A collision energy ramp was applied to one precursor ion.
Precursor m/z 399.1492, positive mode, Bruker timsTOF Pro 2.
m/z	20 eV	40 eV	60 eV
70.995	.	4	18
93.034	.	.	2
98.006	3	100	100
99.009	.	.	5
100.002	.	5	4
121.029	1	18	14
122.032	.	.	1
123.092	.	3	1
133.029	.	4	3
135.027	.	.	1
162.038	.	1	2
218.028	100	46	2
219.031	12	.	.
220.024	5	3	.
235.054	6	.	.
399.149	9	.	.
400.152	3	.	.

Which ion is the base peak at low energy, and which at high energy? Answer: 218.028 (C11H8NO2S+) and 98.006 (C4H4NS+), respectively.
Determine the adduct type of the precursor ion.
[M+H]+
Major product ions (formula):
218.028 C11H8NO2S+; 121.029 C7H5O2+; 98.006 C4H4NS+
Which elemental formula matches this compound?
C20H22N4O3S
Compound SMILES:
Cc1nc(C2(NC(=O)c3ccc(OCc4cscn4)cc3)CCCCC2)no1
